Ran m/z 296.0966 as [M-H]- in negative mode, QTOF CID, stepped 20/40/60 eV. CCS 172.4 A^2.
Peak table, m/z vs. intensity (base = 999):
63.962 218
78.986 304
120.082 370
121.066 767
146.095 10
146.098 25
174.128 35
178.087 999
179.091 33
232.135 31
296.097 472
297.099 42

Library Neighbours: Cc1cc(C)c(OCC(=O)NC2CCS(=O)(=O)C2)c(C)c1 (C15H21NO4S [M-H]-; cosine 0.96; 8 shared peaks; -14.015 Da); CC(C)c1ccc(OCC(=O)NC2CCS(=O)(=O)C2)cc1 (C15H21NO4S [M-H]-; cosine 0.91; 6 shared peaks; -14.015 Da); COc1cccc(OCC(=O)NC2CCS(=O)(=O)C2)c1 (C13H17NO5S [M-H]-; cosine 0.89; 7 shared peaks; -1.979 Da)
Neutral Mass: 297.1035
Formula: C14H19NO4S
Fragments: 178.087 C10H12NO2-, 121.066 C8H9O-, 120.082 C8H10N-, 78.986 CH3O2S-, 63.962 O2S-
Rdbe: 6
Smiles: O(CC(=O)NC1CCS(=O)(=O)C1)c1ccc(C)cc1C
